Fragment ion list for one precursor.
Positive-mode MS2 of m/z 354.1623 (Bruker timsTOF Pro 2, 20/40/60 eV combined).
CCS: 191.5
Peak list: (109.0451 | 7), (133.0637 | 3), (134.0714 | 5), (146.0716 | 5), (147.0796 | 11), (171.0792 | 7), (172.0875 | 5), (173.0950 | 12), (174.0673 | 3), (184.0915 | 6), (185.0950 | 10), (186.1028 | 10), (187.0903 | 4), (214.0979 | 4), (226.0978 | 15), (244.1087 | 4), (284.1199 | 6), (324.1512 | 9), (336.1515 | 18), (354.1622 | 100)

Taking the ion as [M+H]+, the neutral mass is 354.1623 - 1.0073 = 353.1550 Da.
There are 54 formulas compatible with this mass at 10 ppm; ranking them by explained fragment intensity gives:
C20H20FN3O2 +3.0 ppm, 93%
C10H18F3N9O2 +4.2 ppm, 86%
C23H19N3O +6.3 ppm, 86%
For C20H20FN3O2, m/z 109.0451 corresponds to C7H6F+; C23H19N3O offers no such fragment.
Given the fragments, C20H20FN3O2 is the most plausible formula (+3.0 ppm; RDBE 12).
Annotated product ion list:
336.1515 C20H19FN3O+, loss of water (H2O)
324.1512 C19H19FN3O+, loss of formaldehyde (CH2O)
226.0978 C13H12N3O+, loss of C7H9FO
186.1028 C11H12N3+, loss of C9H9FO2
109.0451 C7H6F+, loss of C13H15N3O2; fluorobenzyl
Identity: 3-(4-fluorophenyl)-N-[2-(oxolan-2-yl)-1H-1,3-benzodiazol-5-yl]propanamide, C20H20FN3O2, structure O=C(CCc1ccc(F)cc1)Nc1ccc2[nH]c(C3CCCO3)nc2c1.
